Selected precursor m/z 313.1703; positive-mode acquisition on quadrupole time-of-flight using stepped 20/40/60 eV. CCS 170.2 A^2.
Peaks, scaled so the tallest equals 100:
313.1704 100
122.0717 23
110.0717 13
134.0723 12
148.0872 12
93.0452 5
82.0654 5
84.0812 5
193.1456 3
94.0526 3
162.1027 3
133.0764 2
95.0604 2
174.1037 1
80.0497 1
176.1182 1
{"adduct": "[M+H]+", "neutral_mass": "312.1620", "precursor_ion": "C14H25N4O2S+", "formula": "C14H24N4O2S", "rdbe": "5", "groups": "aniline nitrogen, sulfonamide, pyrrolidine, pyrimidine", "smiles": "CCCCS(=O)(=O)N1CCC(CNc2nccc(C)n2)C1"}
